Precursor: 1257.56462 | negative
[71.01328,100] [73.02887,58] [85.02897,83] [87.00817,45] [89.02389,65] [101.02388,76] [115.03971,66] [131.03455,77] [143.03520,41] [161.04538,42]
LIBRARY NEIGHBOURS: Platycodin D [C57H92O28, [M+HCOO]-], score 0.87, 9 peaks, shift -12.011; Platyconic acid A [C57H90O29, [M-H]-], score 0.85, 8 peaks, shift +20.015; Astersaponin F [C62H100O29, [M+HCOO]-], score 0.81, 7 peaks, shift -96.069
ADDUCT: [M+Cl]-
FORMULA: C58H94O27
CLASS: Prenol lipids
SMILES: CC1(C)CCC2(C(=O)OC3OC(CO)C(O)C(O)C3OC3OC(C)C(OC4OCC(O)C(O)C4O)C(OC4OCC(O)(CO)C4O)C3O)CCC3(C)C(=CCC4C5(C)CC(O)C(OC6OC(CO)C(O)C(O)C6O)C(C)(CO)C5CCC43C)C2C1
NAME: Polygalasaponin V
MAIN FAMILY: Polygalaceae
INSTRUMENT: Orbitrap ID-X
COLLISION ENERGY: 60% (normalized)
